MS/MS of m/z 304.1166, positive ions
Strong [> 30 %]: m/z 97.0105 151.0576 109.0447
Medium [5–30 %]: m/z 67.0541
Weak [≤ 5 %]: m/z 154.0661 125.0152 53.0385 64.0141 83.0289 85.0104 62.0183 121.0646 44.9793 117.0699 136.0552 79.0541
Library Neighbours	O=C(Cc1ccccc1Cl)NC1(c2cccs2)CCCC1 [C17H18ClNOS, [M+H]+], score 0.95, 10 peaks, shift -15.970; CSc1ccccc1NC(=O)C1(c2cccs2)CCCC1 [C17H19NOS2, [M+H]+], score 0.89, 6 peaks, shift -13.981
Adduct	[M+H]+
Formula	C17H18FNOS
Diagnostic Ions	109.0447 = fluorobenzyl
Groups	amide, benzene ring, thiophene, aryl fluoride
Smiles	O=C(Cc1ccc(F)cc1)NC1(c2cccs2)CCCC1
Instrument	Orbitrap ID-X
Collision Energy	NCE 60
